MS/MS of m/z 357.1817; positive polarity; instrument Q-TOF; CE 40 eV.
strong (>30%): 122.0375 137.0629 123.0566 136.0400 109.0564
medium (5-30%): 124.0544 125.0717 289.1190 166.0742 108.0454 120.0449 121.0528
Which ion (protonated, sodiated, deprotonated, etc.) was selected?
[M+H]+
Enter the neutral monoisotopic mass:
356.1736
Which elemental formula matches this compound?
C20H24N2O4
What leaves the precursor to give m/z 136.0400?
C13H19NO2
Structure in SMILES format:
COc1ccccc1OCC(=O)NCc1ccnc(OC2CCCC2)c1
